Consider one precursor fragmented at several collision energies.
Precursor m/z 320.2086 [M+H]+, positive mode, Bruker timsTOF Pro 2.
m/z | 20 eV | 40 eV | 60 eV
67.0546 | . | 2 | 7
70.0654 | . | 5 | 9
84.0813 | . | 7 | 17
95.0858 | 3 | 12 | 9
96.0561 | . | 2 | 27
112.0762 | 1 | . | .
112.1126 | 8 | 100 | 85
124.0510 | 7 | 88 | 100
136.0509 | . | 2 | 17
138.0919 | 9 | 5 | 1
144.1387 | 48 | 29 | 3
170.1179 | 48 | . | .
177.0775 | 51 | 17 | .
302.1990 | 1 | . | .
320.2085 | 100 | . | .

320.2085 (C16H26N5O2+) rules the low-energy spectrum, and 124.0510 (C5H6N3O+) rules the high-energy one.
FRAGMENTS	177.0775 C8H9N4O+; 170.1179 C9H16NO2+; 144.1387 C8H18NO+; 136.0509 C6H6N3O+; 124.0510 C5H6N3O+; 112.1126 C7H14N+; 96.0561 C4H6N3+; 95.0858 C7H11+
FORMULA	C16H25N5O2
SMILES	COCCC1CCN(C(=O)Nc2cc(C)n(CCC#N)n2)CC1
